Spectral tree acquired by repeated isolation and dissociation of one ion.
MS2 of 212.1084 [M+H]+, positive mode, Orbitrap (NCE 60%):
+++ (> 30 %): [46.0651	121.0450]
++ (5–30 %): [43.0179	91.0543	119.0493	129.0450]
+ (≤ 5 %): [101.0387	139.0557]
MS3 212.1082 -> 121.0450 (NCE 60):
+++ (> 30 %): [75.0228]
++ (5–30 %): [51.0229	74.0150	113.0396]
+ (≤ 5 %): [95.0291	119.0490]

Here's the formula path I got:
C11H15FNO2+ -(C3H9NO2)-> C8H6F+
{"formula": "C11H14FNO2", "smiles": "CN(C)C(C)(C(=O)O)c1ccc(F)cc1"}
